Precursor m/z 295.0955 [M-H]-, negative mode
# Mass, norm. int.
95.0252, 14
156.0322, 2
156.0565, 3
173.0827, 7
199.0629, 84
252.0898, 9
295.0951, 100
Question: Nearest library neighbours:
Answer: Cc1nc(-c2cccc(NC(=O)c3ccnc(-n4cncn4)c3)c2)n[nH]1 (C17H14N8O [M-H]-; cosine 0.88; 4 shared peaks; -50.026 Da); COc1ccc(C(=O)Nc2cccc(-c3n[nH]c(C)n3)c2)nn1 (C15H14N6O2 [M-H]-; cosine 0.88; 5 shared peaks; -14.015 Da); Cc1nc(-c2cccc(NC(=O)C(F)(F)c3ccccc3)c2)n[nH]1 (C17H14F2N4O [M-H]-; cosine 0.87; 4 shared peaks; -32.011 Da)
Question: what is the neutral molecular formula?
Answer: C14H12N6O2
Question: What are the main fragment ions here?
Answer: 199.0629 C10H7N4O-, 173.0827 C9H9N4-, 95.0252 C4H3N2O-
Question: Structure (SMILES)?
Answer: Cc1nc(-c2cccc(NC(=O)c3ccc(=O)[nH]n3)c2)n[nH]1
Question: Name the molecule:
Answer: N-[3-(5-methyl-1H-1,2,4-triazol-3-yl)phenyl]-6-oxo-1,6-dihydropyridazine-3-carboxamide
Question: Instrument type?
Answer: Bruker timsTOF Pro 2
Question: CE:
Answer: 20/40/60 eV combined
